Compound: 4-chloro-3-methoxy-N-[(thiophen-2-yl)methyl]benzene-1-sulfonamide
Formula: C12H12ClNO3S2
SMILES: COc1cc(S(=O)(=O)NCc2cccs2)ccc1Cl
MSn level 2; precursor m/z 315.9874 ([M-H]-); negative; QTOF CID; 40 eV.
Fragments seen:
+++ (>30%):
82.9962 [C4H3S-] 111.0008 [C6H4Cl-] 125.9887
++ (5-30%):
64.9703 [HO2S-] 126.9953 [C6H4ClO-] 141.9819 204.9728 [C7H6ClO3S-] 235.9940
CCS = 168.4
